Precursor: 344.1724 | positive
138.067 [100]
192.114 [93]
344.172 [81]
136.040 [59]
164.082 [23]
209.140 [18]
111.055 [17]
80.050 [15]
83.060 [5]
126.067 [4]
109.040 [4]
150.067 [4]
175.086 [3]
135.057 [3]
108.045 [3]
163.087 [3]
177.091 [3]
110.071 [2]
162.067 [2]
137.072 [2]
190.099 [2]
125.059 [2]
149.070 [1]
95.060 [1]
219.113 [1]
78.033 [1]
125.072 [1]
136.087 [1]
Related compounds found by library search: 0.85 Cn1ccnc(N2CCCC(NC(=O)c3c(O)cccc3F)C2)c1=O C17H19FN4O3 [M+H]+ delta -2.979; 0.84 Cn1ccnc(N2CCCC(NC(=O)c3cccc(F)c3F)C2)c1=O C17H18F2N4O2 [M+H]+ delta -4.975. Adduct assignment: [M+H]+. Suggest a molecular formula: C17H21N5O3. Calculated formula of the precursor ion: C17H22N5O3+. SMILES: Cc1ccnc(O)c1C(=O)NC1CCN(c2nccn(C)c2=O)CC1. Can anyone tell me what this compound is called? 2-hydroxy-4-methyl-N-[1-(4-methyl-3-oxo-3,4-dihydropyrazin-2-yl)piperidin-4-yl]pyridine-3-carboxamide. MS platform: Bruker timsTOF Pro 2. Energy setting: stepped 20/40/60 eV. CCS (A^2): 176.7.
